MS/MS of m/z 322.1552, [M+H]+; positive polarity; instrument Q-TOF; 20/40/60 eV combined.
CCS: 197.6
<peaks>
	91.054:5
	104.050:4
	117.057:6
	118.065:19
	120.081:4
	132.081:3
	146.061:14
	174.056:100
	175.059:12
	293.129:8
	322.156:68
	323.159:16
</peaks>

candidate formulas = C19H19N3O2 (+0.6 ppm), C16H20FN3O3 (-2.9 ppm), C9H20FN9OS (-5.1 ppm), C12H24N3O5P (+8.0 ppm); 34 CHNOPSFCl formulas within 10 ppm
formula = C19H19N3O2
fragments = 174.056 C10H8NO2+, 146.061 C9H8NO+, 118.065 C8H8N+
diagnostic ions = 91.054 = benzyl/tropylium
groups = amide, lactam, secondary amine, benzene ring
smiles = O=C1CCc2cc(C(=O)Nc3ccc4c(c3)CNCC4)ccc2N1
